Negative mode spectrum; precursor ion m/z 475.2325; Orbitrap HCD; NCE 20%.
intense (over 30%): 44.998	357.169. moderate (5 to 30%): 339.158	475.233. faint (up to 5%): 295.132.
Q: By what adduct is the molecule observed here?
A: [M+HCOO]-
Q: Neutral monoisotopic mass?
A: 430.2355
Q: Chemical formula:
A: C25H34O6
Q: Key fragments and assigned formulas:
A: 357.169 C21H25O5-; 339.158 C21H23O4-; 44.998 CHO2-
Q: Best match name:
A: budesonide
Q: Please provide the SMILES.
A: CCCC1OC2CC3C4CCC5=CC(=O)C=CC5(C)C4C(O)CC3(C)C2(C(=O)CO)O1
